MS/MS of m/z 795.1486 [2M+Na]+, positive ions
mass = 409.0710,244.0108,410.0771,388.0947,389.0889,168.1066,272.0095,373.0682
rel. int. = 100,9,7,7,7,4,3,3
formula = C17H20Cl2N2O4
instrument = Bruker timsTOF Pro 2
collision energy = 40 eV
ccs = 269.6
